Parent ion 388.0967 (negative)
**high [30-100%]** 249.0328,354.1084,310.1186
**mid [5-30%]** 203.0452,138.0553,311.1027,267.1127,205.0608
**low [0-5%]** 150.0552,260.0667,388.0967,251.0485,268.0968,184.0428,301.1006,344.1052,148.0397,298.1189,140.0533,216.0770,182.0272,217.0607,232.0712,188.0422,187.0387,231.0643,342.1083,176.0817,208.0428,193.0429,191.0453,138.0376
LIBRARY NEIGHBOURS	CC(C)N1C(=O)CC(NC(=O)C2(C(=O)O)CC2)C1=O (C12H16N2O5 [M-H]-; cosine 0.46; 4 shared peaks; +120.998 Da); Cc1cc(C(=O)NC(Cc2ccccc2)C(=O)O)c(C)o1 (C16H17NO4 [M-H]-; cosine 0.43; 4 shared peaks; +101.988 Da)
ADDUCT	[M-H]-
FORMULA	C18H19N3O5S
CLASS	Lactams / Beta lactams
SMILES	CC=CC1=C(C(=O)O)N2C(=O)C(NC(=O)C(N)c3ccc(O)cc3)C2SC1
NAME	Cefprozil
INSTRUMENT	Orbitrap ID-X
COLLISION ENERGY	15% (normalized)
